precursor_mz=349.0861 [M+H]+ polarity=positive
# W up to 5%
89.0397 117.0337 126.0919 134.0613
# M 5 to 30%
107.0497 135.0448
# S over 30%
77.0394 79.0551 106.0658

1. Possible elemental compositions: C16H14ClFN4O2 (-0.3 ppm), C16H16N2O5S (+2.4 ppm), C14H18FO7P (+4.0 ppm), C9H11ClF2N10O (+4.1 ppm); 113 CHNOPSFCl formulas within 10 ppm
2. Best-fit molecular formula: C16H16N2O5S
3. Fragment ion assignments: 106.0658 C7H8N+, 79.0551 C6H7+, 77.0394 C6H5+
4. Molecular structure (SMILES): Cc1c(C(=O)O)cccc1S(=O)(=O)NC(C(N)=O)c1ccccc1
5. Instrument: Bruker timsTOF Pro 2
6. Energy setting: 60 eV
7. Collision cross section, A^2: 175.8
